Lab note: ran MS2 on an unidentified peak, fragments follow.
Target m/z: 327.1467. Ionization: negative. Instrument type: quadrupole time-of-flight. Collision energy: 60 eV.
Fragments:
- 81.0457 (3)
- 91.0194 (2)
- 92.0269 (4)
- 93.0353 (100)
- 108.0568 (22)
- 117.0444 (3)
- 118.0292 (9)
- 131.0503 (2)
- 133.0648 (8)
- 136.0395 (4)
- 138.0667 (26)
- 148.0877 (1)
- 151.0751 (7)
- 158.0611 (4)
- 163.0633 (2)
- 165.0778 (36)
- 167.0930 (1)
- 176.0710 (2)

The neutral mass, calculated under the [M-H]- assumption, is 327.1467 + 1.0073 = 328.1540 Da.
Neutral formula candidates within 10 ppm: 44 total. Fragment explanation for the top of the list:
C10H20N10OS -0.8 ppm, 100%
C17H20N4O3 +1.3 ppm, 100%
C14H21FN4O4 -2.2 ppm, 100%
Rather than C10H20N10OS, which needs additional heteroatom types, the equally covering C17H20N4O3 is selected (+1.3 ppm, RDBE 10).
Assign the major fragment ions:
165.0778 C7H9N4O-, loss of C10H10O2
158.0611 C10H8NO-, loss of C7H11N3O2
138.0667 C6H8N3O-, loss of C11H11NO2
136.0395 C7H6NO2-, loss of C10H13N3O
133.0648 C9H9O-, loss of C8H10N4O2
118.0292 C7H4NO-, loss of C10H15N3O2
108.0568 C5H6N3-, loss of C12H13NO3
93.0353 C6H5O-, loss of C11H14N4O2
92.0269 C4H2N3-, loss of C13H17NO3
The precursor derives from N-{[5-(oxolan-3-yl)-4H-1,2,4-triazol-3-yl]methyl}-2-(prop-2-en-1-yloxy)benzamide (C17H20N4O3), SMILES C=CCOc1ccccc1C(=O)NCc1nnc(C2CCOC2)[nH]1.
